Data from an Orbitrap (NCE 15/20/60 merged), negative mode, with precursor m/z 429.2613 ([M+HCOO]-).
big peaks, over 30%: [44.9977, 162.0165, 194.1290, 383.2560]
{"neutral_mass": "384.2638", "precursor_ion": "C22H33N6O3-", "neutral_losses": "CH2O2 (formic acid from the adduct) to 383.2560", "formula": "C21H32N6O", "rdbe": "9", "groups": "methoxy; piperidine; pyrimidine", "smiles": "CCc1cc(N2CCCC(Nc3cc(COC)nc(C(C)(C)C)n3)C2)ncn1"}
